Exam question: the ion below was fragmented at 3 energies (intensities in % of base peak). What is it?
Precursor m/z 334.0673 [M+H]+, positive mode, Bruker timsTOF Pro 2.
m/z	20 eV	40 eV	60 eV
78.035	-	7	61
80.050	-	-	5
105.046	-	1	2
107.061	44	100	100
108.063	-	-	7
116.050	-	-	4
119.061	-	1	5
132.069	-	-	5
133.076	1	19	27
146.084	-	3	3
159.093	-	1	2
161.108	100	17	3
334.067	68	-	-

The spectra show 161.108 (C10H13N2+) as the strongest signal at low energy, with 107.061 (C6H7N2+) taking its place at high energy.
fragments	161.108 C10H13N2+; 133.076 C8H9N2+; 107.061 C6H7N2+; 78.035 C5H4N+
formula	C14H16BrN5
smiles	Brc1cnc(NC2CCN(c3ccccn3)CC2)nc1
